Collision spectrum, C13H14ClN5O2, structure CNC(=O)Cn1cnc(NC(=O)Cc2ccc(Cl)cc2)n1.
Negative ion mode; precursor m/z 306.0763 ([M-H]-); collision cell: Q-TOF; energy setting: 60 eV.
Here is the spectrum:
83.035,"5" (C2H3N4-); 95.040,"4"; 97.051,"5" (C3H5N4-); 109.016,"100" (C3HN4O-); 125.019,"15"; 150.997,"22" (C8H4ClO-)
